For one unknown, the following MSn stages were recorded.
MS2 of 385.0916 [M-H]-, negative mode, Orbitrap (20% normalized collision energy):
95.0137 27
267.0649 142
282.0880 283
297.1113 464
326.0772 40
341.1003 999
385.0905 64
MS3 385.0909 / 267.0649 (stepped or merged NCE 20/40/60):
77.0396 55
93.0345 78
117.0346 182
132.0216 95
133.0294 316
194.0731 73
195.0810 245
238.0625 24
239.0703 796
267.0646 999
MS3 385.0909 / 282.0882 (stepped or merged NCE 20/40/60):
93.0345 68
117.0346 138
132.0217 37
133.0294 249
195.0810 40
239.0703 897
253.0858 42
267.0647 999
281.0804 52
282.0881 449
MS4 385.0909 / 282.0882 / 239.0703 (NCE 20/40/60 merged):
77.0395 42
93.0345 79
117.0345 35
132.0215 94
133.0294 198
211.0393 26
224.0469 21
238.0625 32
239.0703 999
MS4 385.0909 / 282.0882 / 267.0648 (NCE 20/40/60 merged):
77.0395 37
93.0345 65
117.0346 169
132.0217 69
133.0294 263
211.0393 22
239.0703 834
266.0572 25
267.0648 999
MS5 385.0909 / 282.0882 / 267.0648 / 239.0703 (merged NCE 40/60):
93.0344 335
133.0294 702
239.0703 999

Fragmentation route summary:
C20H17O8-, minus C4H6O4 gives C16H11O4-
C20H17O8-, minus C3H3O4 gives C17H14O4-, minus C2H3O gives C15H11O3-
C20H17O8-, minus C3H3O4 gives C17H14O4-, minus CH3 gives C16H11O4-, minus CO gives C15H11O3-
Formula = C20H18O8
Class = Biphenyls and derivatives
Smiles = COc1cc(C2=CC(=O)OC2CC(=O)O)c(OC)c(O)c1-c1ccc(O)cc1
Name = 2-[3-[3-hydroxy-4-(4-hydroxyphenyl)-2,5-dimethoxyphenyl]-5-oxo-2H-furan-2-yl]acetic acid
